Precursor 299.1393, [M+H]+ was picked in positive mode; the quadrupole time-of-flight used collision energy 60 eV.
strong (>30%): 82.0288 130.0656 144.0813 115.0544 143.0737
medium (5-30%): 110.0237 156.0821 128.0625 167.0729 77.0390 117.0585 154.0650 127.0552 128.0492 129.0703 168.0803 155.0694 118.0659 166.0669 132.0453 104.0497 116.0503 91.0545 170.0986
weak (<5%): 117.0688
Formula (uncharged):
C17H18N2O3
Structure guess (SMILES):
Cc1cc(C(=O)N2CC3(CCOCC3)c3ccccc32)on1
